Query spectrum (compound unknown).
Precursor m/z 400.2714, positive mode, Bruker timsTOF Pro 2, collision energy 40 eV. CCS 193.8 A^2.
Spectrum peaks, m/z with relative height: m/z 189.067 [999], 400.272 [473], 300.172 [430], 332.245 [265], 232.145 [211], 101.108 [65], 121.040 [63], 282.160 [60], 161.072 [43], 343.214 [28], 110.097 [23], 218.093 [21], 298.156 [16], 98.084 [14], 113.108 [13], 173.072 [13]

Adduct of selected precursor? [M+H]+. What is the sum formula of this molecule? C22H33N5O2. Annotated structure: CN1CCN(CC2(C)CCN(C(=O)c3ccnc(NC(=O)C4CC4)c3)CC2)CC1.
